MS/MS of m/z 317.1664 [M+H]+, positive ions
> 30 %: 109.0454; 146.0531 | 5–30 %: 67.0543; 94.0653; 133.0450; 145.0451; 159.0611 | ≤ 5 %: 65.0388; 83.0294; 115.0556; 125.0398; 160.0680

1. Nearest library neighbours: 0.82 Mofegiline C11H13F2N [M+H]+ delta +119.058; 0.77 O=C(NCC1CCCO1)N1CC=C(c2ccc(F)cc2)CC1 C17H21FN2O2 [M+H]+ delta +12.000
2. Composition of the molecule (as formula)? C18H21FN2O2
3. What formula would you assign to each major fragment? 146.0531 C10H7F+; 109.0454 C7H6F+; 67.0543 C5H7+
4. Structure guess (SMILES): N#CC1(C(=O)NCC2CCOC2c2ccc(F)cc2)CCCC1
5. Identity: 1-cyano-N-{[(2R,3S)-2-(4-fluorophenyl)oxolan-3-yl]methyl}cyclopentane-1-carboxamide
6. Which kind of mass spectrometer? Bruker timsTOF Pro 2
7. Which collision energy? 60 eV
8. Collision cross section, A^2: 177.6
